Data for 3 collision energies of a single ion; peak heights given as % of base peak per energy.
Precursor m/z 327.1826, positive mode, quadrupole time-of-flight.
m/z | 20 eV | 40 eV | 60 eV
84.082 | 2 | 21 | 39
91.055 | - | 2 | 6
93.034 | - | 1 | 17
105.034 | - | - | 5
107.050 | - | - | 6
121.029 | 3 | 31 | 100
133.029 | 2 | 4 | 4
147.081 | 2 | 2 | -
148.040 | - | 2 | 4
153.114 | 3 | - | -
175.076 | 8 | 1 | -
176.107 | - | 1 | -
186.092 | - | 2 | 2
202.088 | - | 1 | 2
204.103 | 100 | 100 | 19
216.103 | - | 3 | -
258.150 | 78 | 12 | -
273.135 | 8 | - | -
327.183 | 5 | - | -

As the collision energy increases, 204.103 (C12H14NO2+) gives way to 121.029 (C7H5O2+) as the dominant ion.
Adduct: [M+H]+
Fragments: 258.150 C16H20NO2+; 204.103 C12H14NO2+; 121.029 C7H5O2+; 93.034 C6H5O+; 84.082 C5H10N+
Formula: C18H22N4O2
Name: 1-({1-[2-(cyclopropylmethoxy)benzoyl]pyrrolidin-2-yl}methyl)-1H-1,2,4-triazole
Smiles: c1ccc(C(=O)N2CCCC2Cn2cncn2)c(OCC2CC2)c1
